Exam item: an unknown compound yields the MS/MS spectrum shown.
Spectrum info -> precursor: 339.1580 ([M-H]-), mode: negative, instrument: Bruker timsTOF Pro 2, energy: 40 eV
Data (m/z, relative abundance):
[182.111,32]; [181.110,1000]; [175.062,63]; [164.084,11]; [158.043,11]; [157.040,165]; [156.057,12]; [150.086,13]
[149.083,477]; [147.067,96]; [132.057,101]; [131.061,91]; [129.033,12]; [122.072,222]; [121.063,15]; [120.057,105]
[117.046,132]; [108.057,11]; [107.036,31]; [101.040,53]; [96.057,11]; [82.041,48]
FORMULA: C17H20N6O2
NAME: 2-(2H-indazol-2-yl)-1-[(2S,4R)-4-methoxy-2-(3-methyl-1H-1,2,4-triazol-5-yl)pyrrolidin-1-yl]ethan-1-one
SMILES: COC1CC(c2nc(C)n[nH]2)N(C(=O)Cn2cc3ccccc3n2)C1
